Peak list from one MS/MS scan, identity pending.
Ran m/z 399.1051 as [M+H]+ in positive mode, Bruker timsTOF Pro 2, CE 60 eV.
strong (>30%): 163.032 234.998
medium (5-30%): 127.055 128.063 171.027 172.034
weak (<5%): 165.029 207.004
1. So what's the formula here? C20H19ClN4OS
2. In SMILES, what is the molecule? Cc1cc(C(=O)N2CCN(c3ncccn3)CC2)sc1-c1cccc(Cl)c1
3. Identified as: 2-{4-[5-(3-chlorophenyl)-4-methylthiophene-2-carbonyl]piperazin-1-yl}pyrimidine
